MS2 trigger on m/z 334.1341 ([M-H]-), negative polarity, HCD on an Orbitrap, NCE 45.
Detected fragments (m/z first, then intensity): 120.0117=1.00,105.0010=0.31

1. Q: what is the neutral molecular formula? C15H21N5O2S
2. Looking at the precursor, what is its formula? C15H20N5O2S-
3. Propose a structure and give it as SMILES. C1CC(NS(=O)(=O)C2CC2)CN(c2nc3cccnc3n2C)C1
4. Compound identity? N-(1-{3-methyl-3H-imidazo[4,5-b]pyridin-2-yl}piperidin-3-yl)cyclopropanesulfonamide
